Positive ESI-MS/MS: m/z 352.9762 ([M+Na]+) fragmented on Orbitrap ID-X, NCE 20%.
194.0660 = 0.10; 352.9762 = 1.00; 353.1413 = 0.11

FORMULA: C11H11IN2O2
